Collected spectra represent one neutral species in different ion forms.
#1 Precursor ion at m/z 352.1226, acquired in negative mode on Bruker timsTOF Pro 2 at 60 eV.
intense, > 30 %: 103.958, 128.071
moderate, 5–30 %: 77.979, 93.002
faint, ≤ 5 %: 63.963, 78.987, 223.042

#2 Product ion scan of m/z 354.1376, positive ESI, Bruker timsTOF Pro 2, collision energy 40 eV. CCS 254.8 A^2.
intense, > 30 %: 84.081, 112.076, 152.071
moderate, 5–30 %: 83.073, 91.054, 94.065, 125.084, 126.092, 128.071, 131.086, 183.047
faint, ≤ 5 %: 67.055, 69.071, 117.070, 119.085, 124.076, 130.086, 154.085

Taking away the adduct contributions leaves 353.1299 from 352.1226 as [M-H]-; 353.1303 from 354.1376 as [M+H]+.
- Proposed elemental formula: C17H23NO5S
- Which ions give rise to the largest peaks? from the [M+H]+ precursor, 152.071 C8H10NO2+, 112.076 C6H10NO+, 94.065 C6H8N+, 91.054 C7H7+, 84.081 C5H10N+
- SMILES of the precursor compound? O=C(O)C1CCCN(C(=O)CS(=O)(=O)CCCc2ccccc2)C1
